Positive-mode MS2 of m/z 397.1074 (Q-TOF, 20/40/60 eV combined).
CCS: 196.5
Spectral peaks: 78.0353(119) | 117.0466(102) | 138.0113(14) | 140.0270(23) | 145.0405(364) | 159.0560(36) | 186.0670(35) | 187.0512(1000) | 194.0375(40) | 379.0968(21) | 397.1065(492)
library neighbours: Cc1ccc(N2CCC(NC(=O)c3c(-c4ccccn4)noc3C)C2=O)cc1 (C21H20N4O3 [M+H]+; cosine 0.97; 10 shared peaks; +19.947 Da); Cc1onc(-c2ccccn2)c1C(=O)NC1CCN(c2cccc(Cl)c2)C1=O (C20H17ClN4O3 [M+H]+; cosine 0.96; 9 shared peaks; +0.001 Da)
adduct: [M+H]+
formula: C20H17ClN4O3
smiles: Cc1onc(-c2ccccn2)c1C(=O)NC1CCN(c2ccc(Cl)cc2)C1=O
